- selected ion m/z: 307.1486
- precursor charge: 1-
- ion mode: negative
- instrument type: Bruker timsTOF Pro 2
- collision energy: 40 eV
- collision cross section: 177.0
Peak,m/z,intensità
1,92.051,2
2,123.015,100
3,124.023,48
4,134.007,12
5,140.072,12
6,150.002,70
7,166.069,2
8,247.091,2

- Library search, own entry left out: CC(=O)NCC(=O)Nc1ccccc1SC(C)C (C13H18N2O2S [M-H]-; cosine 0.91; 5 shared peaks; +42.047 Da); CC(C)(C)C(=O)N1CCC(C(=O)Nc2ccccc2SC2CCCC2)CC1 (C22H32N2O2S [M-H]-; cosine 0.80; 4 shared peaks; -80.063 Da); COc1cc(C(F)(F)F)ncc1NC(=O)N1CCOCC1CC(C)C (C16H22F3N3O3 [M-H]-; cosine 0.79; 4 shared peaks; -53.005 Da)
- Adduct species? [M-H]-
- Formula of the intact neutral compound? C16H24N2O2S
- Fragment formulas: 150.002 C7H4NOS-; 140.072 C7H10NO2-; 134.007 C7H4NS-; 124.023 C6H6NS-; 123.015 C6H5NS-
- Connectivity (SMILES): CC(C)Sc1ccccc1NC(=O)CNC(=O)C(C)(C)C
- Assigned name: 2,2-dimethyl-N-({[2-(propan-2-ylsulfanyl)phenyl]carbamoyl}methyl)propanamide
